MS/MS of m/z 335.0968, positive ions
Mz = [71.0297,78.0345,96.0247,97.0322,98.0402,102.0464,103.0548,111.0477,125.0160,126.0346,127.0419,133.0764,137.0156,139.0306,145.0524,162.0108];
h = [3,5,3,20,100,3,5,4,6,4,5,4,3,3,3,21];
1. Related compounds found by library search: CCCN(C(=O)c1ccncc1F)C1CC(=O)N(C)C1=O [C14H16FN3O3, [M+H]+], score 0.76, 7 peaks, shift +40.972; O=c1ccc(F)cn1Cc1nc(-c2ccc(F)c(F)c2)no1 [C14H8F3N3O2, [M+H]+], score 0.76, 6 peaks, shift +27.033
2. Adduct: [M+H]+
3. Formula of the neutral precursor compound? C17H16ClFN2O2
4. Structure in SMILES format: Clc1ccccc1C1CN(C(=O)c2ccncc2F)C(C)CO1
5. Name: 2-(2-chlorophenyl)-4-(3-fluoropyridine-4-carbonyl)-5-methylmorpholine
6. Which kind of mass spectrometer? Bruker timsTOF Pro 2
7. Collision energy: 60 eV
8. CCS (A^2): 170.4
